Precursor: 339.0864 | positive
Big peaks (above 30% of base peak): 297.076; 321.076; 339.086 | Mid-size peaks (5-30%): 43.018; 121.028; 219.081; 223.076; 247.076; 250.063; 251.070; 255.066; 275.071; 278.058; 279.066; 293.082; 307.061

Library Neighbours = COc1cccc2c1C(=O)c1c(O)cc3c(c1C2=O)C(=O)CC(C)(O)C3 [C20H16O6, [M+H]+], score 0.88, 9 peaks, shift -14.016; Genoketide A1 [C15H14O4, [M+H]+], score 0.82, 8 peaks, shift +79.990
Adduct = [M+H]+
Candidate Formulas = C19H14O6 (+0.3 ppm), C16H15FO7 (-3.1 ppm), C20H10N4O2 (-3.7 ppm); 55 CHNOPSFCl formulas within 5 ppm
Formula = C19H14O6
Np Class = Polyketides / Polycyclic aromatic polyketides
Groups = ketone; phenol; alcohol; benzene ring
Smiles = CC1(O)CC(=O)c2c(cc(O)c3c2C(=O)c2cccc(O)c2C3=O)C1
Name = Rabelomycin
Main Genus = Streptomyces
Instrument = Orbitrap ID-X
Collision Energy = stepped or merged NCE 20/30/60
